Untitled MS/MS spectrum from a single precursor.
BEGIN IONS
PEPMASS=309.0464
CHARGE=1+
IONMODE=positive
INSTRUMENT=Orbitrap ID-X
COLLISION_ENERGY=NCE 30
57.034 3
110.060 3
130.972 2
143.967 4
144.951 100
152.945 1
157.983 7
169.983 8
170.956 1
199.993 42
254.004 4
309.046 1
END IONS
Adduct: [M+H]+
Formula: C14H13ClN2O2S
Smiles: Cc1cc(OC2CN(C(=O)c3ccc(Cl)s3)C2)ccn1
